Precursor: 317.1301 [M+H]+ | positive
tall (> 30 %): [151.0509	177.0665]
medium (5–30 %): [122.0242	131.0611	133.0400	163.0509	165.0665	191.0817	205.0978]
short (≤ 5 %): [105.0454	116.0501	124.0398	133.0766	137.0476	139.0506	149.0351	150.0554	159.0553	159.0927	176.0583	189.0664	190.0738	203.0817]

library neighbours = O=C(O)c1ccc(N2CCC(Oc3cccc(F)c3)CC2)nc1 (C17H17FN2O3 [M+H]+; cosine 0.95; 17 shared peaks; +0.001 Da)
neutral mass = 316.1223
formula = C17H17FN2O3
smiles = O=C(O)c1ccc(N2CCC(Oc3ccc(F)cc3)CC2)nc1
instrument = Bruker timsTOF Pro 2
collision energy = 40 eV
ccs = 178.4
